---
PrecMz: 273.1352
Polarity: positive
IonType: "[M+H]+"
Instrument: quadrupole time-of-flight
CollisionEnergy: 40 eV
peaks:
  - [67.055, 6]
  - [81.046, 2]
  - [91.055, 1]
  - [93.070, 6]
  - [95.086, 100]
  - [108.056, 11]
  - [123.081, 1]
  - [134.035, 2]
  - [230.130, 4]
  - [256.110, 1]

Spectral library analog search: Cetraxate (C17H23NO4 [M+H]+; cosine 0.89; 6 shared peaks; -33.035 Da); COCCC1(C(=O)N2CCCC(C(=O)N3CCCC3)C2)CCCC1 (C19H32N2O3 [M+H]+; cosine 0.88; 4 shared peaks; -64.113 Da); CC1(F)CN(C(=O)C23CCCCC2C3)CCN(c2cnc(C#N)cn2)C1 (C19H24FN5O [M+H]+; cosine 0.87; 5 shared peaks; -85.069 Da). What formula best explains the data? C14H16N4O2. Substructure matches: amide. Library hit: 5-(5-{bicyclo[2.2.1]heptan-2-yl}-1,2,4-oxadiazol-3-yl)-1H-pyrrole-3-carboxamide. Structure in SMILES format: c1(-c2cc(C(N)=O)c[nH]2)noc(C2CC3CCC2C3)n1.
